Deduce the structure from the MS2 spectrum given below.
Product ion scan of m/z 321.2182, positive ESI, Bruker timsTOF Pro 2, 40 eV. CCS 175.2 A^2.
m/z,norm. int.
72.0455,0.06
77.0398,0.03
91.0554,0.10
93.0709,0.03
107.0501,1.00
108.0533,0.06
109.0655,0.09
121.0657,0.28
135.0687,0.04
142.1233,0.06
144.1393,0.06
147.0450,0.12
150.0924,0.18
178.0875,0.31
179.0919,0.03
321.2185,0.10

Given [M+H]+, one obtains M = 321.2182 - 1.0073 = 320.2109 Da.
At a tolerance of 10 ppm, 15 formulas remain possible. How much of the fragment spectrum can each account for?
C18H28N2O3 +2.9 ppm, 91%
C12H29N6O2P +6.1 ppm, 55%
C11H25FN8O2 +7.7 ppm, 11%
C13H26F2N6O -8.4 ppm, 11%
C23H28O -9.7 ppm, 57%
Since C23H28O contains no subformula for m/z 178.0875, and C18H28N2O3 yields C10H12NO2+, the latter is preferred.
Fragment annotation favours C18H28N2O3, with a +2.9 ppm error and RDBE of 6.
Formulas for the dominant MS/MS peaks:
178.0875 C10H12NO2+, loss of C8H17NO
150.0924 C9H12NO+, loss of C9H17NO2
147.0450 C9H7O2+, loss of C9H22N2O
121.0657 C8H9O+, loss of C10H20N2O2
107.0501 C7H7O+, loss of C11H22N2O2
Best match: CCCC1(CO)CCN(Cc2ccccc2OCC(=O)NC)C1 [C18H28N2O3]
